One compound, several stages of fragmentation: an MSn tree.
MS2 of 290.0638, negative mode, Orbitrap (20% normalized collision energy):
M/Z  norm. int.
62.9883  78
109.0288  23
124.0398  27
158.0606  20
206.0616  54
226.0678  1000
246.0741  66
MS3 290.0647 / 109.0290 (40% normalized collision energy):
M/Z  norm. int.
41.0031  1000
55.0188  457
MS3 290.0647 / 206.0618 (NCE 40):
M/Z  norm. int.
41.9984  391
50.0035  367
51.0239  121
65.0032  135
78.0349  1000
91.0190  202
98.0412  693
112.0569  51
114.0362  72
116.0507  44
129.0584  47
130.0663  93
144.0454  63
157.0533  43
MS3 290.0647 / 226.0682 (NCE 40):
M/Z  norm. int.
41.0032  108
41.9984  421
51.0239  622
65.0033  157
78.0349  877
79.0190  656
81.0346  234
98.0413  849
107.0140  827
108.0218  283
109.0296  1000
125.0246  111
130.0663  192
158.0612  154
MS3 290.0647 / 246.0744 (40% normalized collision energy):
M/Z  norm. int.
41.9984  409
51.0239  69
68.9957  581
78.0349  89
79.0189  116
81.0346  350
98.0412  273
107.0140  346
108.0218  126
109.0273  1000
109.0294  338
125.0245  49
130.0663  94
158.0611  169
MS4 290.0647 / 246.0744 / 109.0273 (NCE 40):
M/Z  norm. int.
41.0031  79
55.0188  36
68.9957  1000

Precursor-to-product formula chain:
C12H11F3NO4-, minus C6H6F3NO2 gives C6H5O2-
C12H11F3NO4-, minus CH2F2O2 gives C11H9FNO2-
C12H11F3NO4-, minus CHFO2 gives C11H10F2NO2-
C12H11F3NO4-, minus CO2 gives C11H11F3NO2-, minus C7H7NO2 gives C4H4F3-
1. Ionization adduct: [M-H]-
2. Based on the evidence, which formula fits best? C12H12F3NO4
3. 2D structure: c1cc(C(=O)N2CCC(C(=O)O)(C(F)(F)F)C2)oc1C
